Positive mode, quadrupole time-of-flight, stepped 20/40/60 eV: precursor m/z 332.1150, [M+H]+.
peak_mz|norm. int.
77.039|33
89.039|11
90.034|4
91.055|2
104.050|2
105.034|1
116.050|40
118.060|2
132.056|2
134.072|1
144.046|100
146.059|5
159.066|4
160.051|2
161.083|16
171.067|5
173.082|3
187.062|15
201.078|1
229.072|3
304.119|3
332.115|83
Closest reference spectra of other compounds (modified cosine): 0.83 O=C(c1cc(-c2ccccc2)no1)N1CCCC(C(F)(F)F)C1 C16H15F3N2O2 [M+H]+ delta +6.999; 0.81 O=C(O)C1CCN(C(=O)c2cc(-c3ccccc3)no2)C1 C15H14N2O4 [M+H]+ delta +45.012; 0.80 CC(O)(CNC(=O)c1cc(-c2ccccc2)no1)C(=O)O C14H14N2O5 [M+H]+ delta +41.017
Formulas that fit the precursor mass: C11H18F4N3O2P (+1.4 ppm), C18H13N5O2 (+2.4 ppm), C10H14F5N5O2 (+2.9 ppm), C14H21NO6S (-3.7 ppm), C8H19F2N7OS2 (+5.0 ppm); 56 CHNOPSFCl formulas within 10 ppm
What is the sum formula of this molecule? C18H13N5O2
List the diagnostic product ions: 77.039 = phenyl
Structure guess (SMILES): O=C(Nc1cccc(-c2nnc[nH]2)c1)c1cc(-c2ccccc2)no1
